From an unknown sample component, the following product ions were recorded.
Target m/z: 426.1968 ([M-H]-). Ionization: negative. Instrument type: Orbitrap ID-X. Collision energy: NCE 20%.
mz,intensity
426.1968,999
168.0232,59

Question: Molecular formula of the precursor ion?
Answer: C22H28N5O2S-
Question: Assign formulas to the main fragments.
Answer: 168.0232 C6H6N3OS-
Question: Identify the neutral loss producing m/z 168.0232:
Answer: C16H22N2O
Question: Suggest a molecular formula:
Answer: C22H29N5O2S
Question: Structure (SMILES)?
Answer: CC(=O)Nc1ccc(SCCCC(=O)N2CCN(CCc3ccccc3)CC2)nn1
